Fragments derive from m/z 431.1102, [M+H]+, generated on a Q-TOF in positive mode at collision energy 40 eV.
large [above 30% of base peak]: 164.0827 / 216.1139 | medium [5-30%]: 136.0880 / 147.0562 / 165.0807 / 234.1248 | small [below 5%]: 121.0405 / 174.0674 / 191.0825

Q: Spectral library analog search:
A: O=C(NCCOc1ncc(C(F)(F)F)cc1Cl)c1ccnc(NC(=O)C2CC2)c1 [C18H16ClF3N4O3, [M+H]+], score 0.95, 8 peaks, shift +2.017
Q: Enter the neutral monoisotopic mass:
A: 430.1020
Q: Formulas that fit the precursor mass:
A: C18H18ClF3N4O3 (+2.3 ppm), C15H16F2N6O7 (-4.5 ppm), C13H15FN8O8 (+7.5 ppm), C14H22ClF3N6S2 (+9.6 ppm); 290 CHNOPSFCl formulas within 10 ppm
Q: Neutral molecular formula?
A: C18H18ClF3N4O3
Q: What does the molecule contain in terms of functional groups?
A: amide; pyridine; trifluoromethyl; aryl chloride
Q: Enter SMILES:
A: CC(C)C(=O)Nc1cc(C(=O)NCCOc2ncc(C(F)(F)F)cc2Cl)ccn1
